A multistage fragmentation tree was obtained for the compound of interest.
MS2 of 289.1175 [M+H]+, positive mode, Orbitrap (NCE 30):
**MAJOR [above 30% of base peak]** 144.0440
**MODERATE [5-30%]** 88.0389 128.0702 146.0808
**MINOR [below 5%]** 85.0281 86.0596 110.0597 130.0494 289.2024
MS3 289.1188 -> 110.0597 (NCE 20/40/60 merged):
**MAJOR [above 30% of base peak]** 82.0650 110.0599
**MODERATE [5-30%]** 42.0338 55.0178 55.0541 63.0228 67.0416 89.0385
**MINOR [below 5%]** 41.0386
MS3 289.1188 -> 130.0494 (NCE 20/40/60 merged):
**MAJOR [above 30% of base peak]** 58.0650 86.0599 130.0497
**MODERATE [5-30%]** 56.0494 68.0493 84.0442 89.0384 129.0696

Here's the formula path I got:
C15H17N2O4+ -(C9H9NO3)-> C6H8NO+
C15H17N2O4+ -(C10H9NO)-> C5H8NO3+
FORMULA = C15H16N2O4
SMILES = O=C(O)CC1CN(C(=O)c2cc3ccccc3[nH]2)CCO1
